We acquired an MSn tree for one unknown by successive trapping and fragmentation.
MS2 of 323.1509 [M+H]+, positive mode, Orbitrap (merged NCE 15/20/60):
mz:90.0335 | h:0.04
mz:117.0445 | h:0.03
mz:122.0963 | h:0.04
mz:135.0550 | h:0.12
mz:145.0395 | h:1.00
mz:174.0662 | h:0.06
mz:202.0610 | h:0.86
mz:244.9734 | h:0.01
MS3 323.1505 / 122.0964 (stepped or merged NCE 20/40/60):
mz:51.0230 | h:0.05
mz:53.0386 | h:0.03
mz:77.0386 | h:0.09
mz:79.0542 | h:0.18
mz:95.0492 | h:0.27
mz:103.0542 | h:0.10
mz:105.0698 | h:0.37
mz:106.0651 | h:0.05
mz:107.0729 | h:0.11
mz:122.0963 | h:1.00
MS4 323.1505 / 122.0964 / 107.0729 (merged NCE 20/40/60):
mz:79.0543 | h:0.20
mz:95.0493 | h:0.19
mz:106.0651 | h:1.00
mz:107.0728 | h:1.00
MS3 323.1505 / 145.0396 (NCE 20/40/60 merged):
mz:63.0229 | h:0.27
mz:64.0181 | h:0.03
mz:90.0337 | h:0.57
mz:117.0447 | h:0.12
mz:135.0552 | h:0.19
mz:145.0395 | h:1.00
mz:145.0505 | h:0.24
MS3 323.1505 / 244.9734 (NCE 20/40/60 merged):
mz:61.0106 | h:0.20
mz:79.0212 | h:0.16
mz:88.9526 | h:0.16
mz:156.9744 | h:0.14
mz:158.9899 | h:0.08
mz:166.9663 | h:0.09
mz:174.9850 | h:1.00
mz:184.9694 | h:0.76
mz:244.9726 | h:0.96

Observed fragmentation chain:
C18H19N4O2+, minus C10H7N3O2 gives C8H12N+, minus CH3 gives C7H9N+
C18H19N4O2+, minus C10H14N2O gives C8H5N2O+
1. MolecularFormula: C18H18N4O2
2. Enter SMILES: Cc1cccc(C)c1NC(=O)CNC(=O)c1ccc2[nH]ncc2c1
